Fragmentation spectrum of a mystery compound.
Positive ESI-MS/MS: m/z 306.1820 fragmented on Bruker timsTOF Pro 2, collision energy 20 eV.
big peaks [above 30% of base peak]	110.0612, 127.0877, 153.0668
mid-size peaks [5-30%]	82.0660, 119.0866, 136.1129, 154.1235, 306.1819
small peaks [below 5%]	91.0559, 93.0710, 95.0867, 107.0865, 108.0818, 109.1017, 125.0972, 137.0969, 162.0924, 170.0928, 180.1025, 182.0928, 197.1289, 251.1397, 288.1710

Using [M+H]+, the arithmetic 306.1820 - 1.0073 gives 305.1747 Da for M.
Accurate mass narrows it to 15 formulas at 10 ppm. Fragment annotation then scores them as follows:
C9H23N9OS +0.3 ppm, 99%
C16H23N3O3 +2.6 ppm, 100%
C10H24N7O2P +5.9 ppm, 99%
C9H20FN9O2 +7.6 ppm, 100%
Tied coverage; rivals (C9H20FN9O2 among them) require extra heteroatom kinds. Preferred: C16H23N3O3, +2.6 ppm, RDBE 7.
The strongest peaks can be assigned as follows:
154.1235 C9H16NO+, loss of C7H8N2O2
153.0668 C7H9N2O2+, loss of C9H15NO
137.0969 C9H13O+, loss of C7H11N3O2
136.1129 C9H14N+, loss of C7H10N2O3
127.0877 C6H11N2O+, loss of C10H13NO2
119.0866 C9H11+, loss of C7H13N3O3
110.0612 C6H8NO+, loss of C10H16N2O2
93.0710 C7H9+, loss of C9H15N3O3
82.0660 C5H8N+, loss of C11H16N2O3
Fragment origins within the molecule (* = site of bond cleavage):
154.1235 *NCC12CC1COC21CCC1
153.0668 *C(=O)NCc1coc(CC)n1
137.0969 *CC12CC1COC21CCC1
127.0877 *NCc1coc(CC)n1
Pretty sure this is CCc1nc(CNC(=O)NCC23CC2COC32CCC2)co1 - formula checks out as C16H23N3O3.
